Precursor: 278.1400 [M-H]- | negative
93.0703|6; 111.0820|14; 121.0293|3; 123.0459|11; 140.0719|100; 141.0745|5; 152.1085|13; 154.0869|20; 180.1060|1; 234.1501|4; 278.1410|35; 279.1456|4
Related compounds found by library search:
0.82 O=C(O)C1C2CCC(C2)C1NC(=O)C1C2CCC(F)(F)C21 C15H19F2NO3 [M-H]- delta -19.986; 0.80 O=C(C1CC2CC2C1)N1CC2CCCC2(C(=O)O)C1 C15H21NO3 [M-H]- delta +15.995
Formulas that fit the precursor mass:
C15H21NO4 (+0.8 ppm), C8H21N7O2S (-1.7 ppm), C10H22ClN5O2 (+3.8 ppm), C16H22FNS (+5.7 ppm); 13 CHNOPSFCl formulas within 10 ppm
Identify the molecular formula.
C15H21NO4
Identify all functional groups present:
carboxylic acid, amide
Translate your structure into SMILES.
O1C2CCC1CC(C(=O)NC1CC3CC3(C(=O)O)C1)C2
Which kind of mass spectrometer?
Bruker timsTOF Pro 2
CE:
40 eV
Collision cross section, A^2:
169.6
